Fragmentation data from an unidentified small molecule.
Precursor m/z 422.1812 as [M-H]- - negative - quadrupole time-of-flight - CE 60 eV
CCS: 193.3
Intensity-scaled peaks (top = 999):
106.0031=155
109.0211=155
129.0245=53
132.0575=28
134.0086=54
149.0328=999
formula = C20H24F3N5O2
smiles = CN(Cc1cn(C)nc1C(F)(F)F)C(=O)NC1CCCN(C(=O)c2ccccc2)C1
